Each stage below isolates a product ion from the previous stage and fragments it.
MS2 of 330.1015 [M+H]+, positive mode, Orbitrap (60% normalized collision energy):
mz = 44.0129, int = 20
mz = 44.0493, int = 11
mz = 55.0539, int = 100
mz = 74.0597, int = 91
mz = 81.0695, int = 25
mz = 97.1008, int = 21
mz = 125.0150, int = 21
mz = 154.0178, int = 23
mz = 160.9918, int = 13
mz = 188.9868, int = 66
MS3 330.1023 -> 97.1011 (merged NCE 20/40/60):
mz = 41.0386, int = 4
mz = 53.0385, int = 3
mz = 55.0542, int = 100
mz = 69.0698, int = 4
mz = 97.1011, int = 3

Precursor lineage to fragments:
C16H22Cl2NO2+ -(C9H9Cl2NO2)-> C7H13+
FORMULA: C16H21Cl2NO2
SMILES: CC(Oc1ccc(Cl)cc1Cl)C(=O)NC1CCCCC1C
NAME: 2-(2,4-dichlorophenoxy)-N-(2-methylcyclohexyl)propanamide
